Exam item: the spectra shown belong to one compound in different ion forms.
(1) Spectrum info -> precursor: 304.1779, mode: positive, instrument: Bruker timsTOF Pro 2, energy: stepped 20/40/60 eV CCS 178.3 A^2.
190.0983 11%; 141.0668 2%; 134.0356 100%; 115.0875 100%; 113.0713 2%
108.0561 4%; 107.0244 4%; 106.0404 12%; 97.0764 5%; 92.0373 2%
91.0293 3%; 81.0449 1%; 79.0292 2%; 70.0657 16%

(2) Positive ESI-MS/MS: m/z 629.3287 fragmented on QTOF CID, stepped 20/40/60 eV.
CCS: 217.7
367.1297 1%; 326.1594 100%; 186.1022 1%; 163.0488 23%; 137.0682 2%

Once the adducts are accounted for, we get 303.1706 from 304.1779 as [M+H]+, 303.1697 from 629.3287 as [2M+Na]+.
1. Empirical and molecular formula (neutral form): C15H21N5O2
2. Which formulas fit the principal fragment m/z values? from the [M+H]+ precursor, 190.0983 C10H12N3O+, 134.0356 C6H4N3O+, 115.0875 C5H11N2O+, 106.0404 C5H4N3+, 70.0657 C4H8N+
3. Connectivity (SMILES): CC(C)(C)n1cc(C#N)cc1NC(=O)NC1CCCNC1=O
